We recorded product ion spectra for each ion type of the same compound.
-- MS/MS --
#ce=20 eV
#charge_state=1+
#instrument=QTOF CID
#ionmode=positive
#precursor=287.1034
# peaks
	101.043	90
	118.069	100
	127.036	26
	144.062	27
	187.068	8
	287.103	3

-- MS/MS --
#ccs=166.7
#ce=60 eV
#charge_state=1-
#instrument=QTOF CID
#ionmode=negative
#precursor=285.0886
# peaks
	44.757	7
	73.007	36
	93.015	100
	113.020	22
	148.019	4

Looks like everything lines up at 286.0961 from 287.1034 as [M+H]+; 286.0959 from 285.0886 as [M-H]- neutral.
1. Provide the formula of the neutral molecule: C13H16F2N2OS
2. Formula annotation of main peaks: from the [M+H]+ precursor, 187.068 C8H9F2N2O+; 144.062 C7H8F2N+; 127.036 C7H5F2+; 118.069 C5H12NS+; 101.043 C5H9S+
3. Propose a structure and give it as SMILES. C(=O)(NCc1cc(F)ccc1F)NC1CCSCC1
